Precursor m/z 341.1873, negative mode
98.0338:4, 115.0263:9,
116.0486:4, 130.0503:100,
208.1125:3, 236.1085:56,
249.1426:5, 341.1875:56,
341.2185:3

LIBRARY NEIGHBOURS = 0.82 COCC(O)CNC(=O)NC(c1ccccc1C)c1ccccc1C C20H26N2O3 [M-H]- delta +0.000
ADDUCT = [M-H]-
CANDIDATE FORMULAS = C20H26N2O3 (+0.7 ppm), C18H23FN6 (-6.6 ppm), C15H32FO5P (-7.5 ppm); 39 CHNOPSFCl formulas within 10 ppm
FORMULA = C20H26N2O3
FRAGMENTS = 236.1085 C16H14NO-; 130.0503 C5H8NO3-; 115.0263 C4H5NO3-
SMILES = C(=O)(NCC(O)COC)NC(c1cccc(C)c1)c1cccc(C)c1
INSTRUMENT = Bruker timsTOF Pro 2
COLLISION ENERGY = 20 eV
CCS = 191.7
